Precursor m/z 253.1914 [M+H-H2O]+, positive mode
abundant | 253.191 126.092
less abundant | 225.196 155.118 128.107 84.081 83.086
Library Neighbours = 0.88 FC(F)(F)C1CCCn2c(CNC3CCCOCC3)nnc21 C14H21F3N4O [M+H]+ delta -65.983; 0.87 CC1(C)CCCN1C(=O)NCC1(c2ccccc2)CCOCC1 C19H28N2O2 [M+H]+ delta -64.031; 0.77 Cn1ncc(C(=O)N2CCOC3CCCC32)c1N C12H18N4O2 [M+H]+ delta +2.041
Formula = C14H26N2O3
Neutral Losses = CO (carbon monoxide) to 225.196
Smiles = OC(=O)C(CC)(CC)CNC(=O)N1CCCC1(C)C
Name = 2-{[(2,2-dimethylpyrrolidine-1-carbonyl)amino]methyl}-2-ethylbutanoic acid
Instrument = Bruker timsTOF Pro 2
Collision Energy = 20 eV
Ccs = 158.2
